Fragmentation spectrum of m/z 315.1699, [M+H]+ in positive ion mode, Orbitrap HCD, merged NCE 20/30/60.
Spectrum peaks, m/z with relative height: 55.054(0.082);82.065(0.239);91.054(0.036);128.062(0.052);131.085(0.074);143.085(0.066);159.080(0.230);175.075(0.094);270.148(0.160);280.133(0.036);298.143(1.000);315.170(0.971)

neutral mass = 314.1630
precursor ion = C18H23N2O3+
fragments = 298.143 C18H20NO3+; 270.148 C17H20NO2+; 175.075 C11H11O2+; 159.080 C11H11O+; 82.065 C5H8N+
formula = C18H22N2O3
groups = amide; tertiary amine; benzene ring; piperidine
smiles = Cc1ccc2c(CN3CCC(C(N)=O)CC3)cc(=O)oc2c1C
